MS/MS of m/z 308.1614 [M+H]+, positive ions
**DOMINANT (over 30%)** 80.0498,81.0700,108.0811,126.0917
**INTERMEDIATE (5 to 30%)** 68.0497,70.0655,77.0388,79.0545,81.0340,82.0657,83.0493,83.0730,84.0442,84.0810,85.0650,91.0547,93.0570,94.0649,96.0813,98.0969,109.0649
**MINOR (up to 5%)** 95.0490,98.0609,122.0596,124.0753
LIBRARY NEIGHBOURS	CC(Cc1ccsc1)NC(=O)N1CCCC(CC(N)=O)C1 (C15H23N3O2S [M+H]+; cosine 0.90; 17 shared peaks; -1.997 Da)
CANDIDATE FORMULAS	C12H22FN3O5 (-0.7 ppm), C15H21N3O4 (+3.0 ppm), C9H22N7O3P (+6.3 ppm); 22 CHNOPSFCl formulas within 10 ppm
FORMULA	C15H21N3O4
DIAGNOSTIC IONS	84.0810 = tetrahydropyridinium (piperidine type)
SMILES	O=C(O)CC1CCCN(C(=O)NCc2cc(C3CC3)no2)C1
INSTRUMENT	Bruker timsTOF Pro 2
COLLISION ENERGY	60 eV
CCS	171.2
